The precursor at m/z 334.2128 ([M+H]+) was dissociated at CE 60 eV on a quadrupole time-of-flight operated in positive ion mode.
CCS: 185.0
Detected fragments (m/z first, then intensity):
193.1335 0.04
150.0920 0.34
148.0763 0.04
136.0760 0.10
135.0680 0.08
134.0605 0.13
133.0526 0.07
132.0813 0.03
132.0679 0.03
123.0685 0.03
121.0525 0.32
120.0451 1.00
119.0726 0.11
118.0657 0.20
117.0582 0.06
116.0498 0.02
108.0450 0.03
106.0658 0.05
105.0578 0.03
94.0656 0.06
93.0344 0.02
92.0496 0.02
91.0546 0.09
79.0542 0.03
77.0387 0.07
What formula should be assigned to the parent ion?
C18H28N3O3+
What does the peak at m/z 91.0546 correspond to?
C7H7+
Characteristic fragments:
77.0387 = phenyl
Elemental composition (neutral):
C18H27N3O3
Structure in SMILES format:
COc1ccccc1N1CCN(C(=O)NC2CCOC2(C)C)CC1
